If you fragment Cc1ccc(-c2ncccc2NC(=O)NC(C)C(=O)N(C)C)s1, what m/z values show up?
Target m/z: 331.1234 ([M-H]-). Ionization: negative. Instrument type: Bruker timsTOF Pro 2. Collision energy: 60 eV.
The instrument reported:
peaks <- data.frame(mass = c(117.045, 130.052, 131.061, 141.043, 154.053, 155.062, 174.026, 189.049),
  abundance = c(30, 61, 100, 6, 29, 88, 28, 13),
  ion = c(NA, NA, NA, NA, NA, NA, "C9H6N2S-", "C10H9N2S-"))
